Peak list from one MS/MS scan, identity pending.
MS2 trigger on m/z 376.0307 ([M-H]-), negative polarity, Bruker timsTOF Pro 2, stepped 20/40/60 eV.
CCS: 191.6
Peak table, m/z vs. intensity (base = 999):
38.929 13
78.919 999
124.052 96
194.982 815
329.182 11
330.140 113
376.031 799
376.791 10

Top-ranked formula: C16H16BrN3O3. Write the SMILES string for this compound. Cn1cc(C(=O)N2CC(C(=O)O)C(c3ccc(Br)cc3)C2)cn1.
